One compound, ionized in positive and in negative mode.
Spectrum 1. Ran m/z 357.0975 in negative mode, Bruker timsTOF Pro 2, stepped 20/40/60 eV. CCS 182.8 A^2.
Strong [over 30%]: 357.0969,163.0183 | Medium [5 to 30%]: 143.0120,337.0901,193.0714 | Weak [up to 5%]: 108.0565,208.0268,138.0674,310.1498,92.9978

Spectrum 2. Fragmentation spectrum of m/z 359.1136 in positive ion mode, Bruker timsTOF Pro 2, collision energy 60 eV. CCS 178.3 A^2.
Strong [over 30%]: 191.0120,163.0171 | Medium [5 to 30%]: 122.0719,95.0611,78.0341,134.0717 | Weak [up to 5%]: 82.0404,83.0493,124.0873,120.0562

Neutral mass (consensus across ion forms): 358.1048 from 357.0975 as [M-H]-, 358.1063 from 359.1136 as [M+H]+
Determine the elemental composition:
C15H14F4N4O2
Major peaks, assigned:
from the [M+H]+ precursor, 191.0120 C8H3F4O+; 163.0171 C7H3F4+; 134.0717 C7H8N3+; 82.0404 C3H4N3+; 78.0341 C5H4N+
Give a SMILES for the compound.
O=C(NCC1CCOC1c1ncn[nH]1)c1cccc(C(F)(F)F)c1F
